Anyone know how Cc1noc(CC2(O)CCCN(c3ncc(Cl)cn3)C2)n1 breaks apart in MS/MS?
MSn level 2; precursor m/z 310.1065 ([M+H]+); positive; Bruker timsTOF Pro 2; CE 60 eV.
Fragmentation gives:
idx,mass/charge,rel_int,annotation
1,77.0392,40,
2,79.0547,19,C6H7+
3,85.9801,16,
4,103.0063,13,
5,112.9909,88,C4H2ClN2+
6,115.0061,17,C4H4ClN2+
7,130.0175,72,C4H5ClN3+
8,140.0021,24,C5H3ClN3+
9,142.0178,78,C5H5ClN3+
10,154.0176,15,C6H5ClN3+
11,166.0175,15,C7H5ClN3+
12,167.0253,16,
13,168.0331,54,C7H7ClN3+
14,180.0330,39,C8H7ClN3+
15,182.0489,11,C8H9ClN3+
16,192.0332,71,C9H7ClN3+
17,193.0405,29,
18,194.0483,12,C9H9ClN3+
19,206.0491,13,C10H9ClN3+
20,208.0642,100,C10H11ClN3+
Ion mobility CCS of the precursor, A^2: 165.7
